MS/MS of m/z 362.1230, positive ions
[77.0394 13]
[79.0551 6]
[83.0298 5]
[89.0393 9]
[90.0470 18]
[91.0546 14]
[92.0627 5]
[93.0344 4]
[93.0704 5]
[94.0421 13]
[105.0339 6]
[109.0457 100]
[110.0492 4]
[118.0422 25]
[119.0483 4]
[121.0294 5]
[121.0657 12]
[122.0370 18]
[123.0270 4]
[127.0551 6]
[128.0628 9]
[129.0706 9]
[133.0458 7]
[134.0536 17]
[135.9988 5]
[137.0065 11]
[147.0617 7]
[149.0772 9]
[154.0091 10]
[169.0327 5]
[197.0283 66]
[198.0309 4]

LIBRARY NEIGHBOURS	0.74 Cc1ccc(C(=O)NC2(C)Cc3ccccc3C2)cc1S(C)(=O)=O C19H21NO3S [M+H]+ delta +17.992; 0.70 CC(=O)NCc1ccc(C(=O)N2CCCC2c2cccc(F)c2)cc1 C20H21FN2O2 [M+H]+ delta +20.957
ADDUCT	[M+H]+
FORMULA	C19H20FNO3S
FRAGMENTS	197.0283 C9H9O3S+; 149.0772 C10H10F+; 147.0617 C10H8F+; 134.0536 C9H7F+; 133.0458 C9H6F+; 109.0457 C7H6F+; 105.0339 C7H5O+; 91.0546 C7H7+
SMILES	Cc1ccc(C(=O)N2CCCC2c2cccc(F)c2)cc1S(C)(=O)=O
NAME	2-(3-fluorophenyl)-1-(3-methanesulfonyl-4-methylbenzoyl)pyrrolidine
INSTRUMENT	Bruker timsTOF Pro 2
COLLISION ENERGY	60 eV
CCS	178.4
